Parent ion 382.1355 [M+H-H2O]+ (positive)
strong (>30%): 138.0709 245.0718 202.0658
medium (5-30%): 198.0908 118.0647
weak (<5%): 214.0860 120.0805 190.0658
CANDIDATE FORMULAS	C17H18FN9S (-0.5 ppm), C11H26ClN9OS2 (-0.6 ppm), C15H20F2N7O2P (+0.9 ppm), C21H19F2N3O3 (-1.7 ppm), C16H17N9O4 (-3.9 ppm); 67 CHNOPSFCl formulas within 5 ppm
FORMULA	C21H19F2N3O3
FRAGMENTS	245.0718 C13H10FN2O2+, 202.0658 C12H9FNO+, 138.0709 C8H9FN+, 118.0647 C8H8N+
SMILES	O=C(NCc1ccc(Oc2cccnc2)c(F)c1)NCC(O)c1ccc(F)cc1
INSTRUMENT	Orbitrap ID-X
COLLISION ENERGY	30% (normalized)
